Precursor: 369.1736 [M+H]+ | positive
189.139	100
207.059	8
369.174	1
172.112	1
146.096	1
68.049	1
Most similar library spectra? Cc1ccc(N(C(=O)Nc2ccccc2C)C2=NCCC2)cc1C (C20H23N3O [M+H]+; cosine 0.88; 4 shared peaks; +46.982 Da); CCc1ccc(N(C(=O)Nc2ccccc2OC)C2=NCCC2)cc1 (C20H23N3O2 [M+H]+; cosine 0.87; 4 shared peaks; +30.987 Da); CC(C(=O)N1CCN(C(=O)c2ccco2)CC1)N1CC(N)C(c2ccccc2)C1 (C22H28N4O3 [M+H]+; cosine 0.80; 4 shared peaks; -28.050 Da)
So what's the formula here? C20H24N4OS
Key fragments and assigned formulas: 207.059 C10H11N2OS+, 189.139 C12H17N2+
Suggested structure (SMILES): Cc1sc2nc(C(C)N3CC(N)C(c4ccccc4)C3)[nH]c(=O)c2c1C
MS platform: Orbitrap ID-X
CE: 30% (normalized)
